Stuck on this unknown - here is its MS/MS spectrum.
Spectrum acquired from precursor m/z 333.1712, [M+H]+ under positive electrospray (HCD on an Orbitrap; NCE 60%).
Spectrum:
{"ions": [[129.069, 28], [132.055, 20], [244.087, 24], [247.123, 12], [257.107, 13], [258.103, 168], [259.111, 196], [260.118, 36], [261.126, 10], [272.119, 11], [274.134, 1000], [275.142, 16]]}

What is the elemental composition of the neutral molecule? C20H20N4O
Annotated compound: 3-[9-methyl-2-(4-methylphenyl)-9H-imidazo[1,2-a]benzimidazol-3-yl]propanamide
SMILES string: Cc1ccc(-c2nc3n(C)c4ccccc4n3c2CCC(N)=O)cc1
